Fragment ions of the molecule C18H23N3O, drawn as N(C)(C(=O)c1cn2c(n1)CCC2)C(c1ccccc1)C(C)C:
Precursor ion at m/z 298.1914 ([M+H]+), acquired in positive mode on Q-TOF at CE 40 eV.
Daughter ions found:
135.0582 ... 100; 91.0548 ... 72 C7H7+; 78.0354 ... 25 C5H4N+
